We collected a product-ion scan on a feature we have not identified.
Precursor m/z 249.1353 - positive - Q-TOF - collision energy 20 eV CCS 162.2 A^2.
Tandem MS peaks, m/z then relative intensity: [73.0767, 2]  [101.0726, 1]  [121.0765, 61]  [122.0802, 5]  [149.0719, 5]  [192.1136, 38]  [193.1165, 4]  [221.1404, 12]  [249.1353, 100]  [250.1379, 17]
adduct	[M+H]+
fragments	221.1404 C11H17N4O+; 192.1136 C10H14N3O+; 121.0765 C7H9N2+
formula	C12H16N4O2
rdbe	7
smiles	O=C(C1CCCc2[nH]ncc21)N1CCNC(=O)C1
